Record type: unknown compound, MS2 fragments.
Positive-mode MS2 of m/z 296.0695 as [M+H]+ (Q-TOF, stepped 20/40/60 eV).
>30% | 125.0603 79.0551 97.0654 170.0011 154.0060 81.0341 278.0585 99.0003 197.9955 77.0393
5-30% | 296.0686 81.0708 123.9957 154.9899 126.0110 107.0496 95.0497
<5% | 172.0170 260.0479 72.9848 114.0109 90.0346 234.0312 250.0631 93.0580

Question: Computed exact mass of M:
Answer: 295.0611
Question: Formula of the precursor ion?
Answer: C14H15ClNO4+
Question: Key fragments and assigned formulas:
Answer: 125.0603 C7H9O2+; 97.0654 C6H9O+; 79.0551 C6H7+
Question: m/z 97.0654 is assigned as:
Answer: C6H9O+
Question: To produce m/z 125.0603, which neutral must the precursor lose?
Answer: C7H6ClNO2
Question: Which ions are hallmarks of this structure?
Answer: 77.0393 = phenyl
Question: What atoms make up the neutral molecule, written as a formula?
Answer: C14H14ClNO4
Question: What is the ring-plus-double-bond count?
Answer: 8
Question: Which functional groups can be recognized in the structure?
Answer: carboxylic acid; amide; benzene ring; aryl chloride
Question: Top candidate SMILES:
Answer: c1(Cl)cc(NC(=O)C2CC3CCC2O3)cc(C(=O)O)c1
Question: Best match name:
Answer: 3-chloro-5-{7-oxabicyclo[2.2.1]heptane-2-amido}benzoic acid
